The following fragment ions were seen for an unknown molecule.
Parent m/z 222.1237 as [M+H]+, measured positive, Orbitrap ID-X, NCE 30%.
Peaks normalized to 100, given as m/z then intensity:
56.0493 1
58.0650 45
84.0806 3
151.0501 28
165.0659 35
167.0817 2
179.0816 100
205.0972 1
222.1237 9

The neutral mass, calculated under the [M+H]+ assumption, is 222.1237 - 1.0073 = 221.1164 Da.
Within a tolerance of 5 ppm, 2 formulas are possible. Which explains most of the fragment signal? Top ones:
C11H15N3O2 0.0 ppm, 100%
C6H16ClN7 +3.9 ppm, 23%
Only C11H15N3O2 explains m/z 167.0817, assigning it to C8H11N2O2+; C6H16ClN7 does not.
Given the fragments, C11H15N3O2 is the most plausible formula (0.0 ppm; RDBE 6).
Product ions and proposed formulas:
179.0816 C9H11N2O2+, loss of C2H5N
165.0659 C8H9N2O2+, loss of C3H7N
151.0501 C7H7N2O2+, loss of C4H9N
84.0806 C5H10N+, loss of C6H6N2O2
58.0650 C3H8N+, loss of C8H8N2O2
Putative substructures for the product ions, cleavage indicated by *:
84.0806 *CCCNCC*
This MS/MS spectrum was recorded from n1cc(C(=O)O)ccc1N1CCCNCC1, which has the formula C11H15N3O2.
